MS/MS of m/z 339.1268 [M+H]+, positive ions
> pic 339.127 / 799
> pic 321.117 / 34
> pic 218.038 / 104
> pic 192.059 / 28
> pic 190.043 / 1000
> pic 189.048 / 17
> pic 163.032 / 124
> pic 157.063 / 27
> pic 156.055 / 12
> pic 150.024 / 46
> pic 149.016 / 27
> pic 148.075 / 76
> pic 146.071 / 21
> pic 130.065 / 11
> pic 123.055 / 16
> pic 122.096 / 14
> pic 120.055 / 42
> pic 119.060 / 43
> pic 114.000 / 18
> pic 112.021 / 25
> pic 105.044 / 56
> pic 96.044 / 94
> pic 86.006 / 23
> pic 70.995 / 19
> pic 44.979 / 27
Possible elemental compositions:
C18H18N4OS (-1.8 ppm), C11H15FN10S (+2.8 ppm), C12H23ClF4N2S (-3.4 ppm), C12H23ClN4O3S (+4.7 ppm); 33 CHNOPSFCl formulas within 5 ppm
Suggest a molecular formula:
C18H18N4OS
Annotated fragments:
321.117 C18H17N4S+; 218.038 C10H8N3OS+; 190.043 C9H8N3S+; 148.075 C9H10NO+
Neutral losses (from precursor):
H2O (water) to 321.117
Which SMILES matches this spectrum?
CCc1ccccc1NC(=O)Cc1csc(Nc2ccccn2)n1
Instrument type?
Orbitrap ID-X
Collision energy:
merged NCE 20/30/60
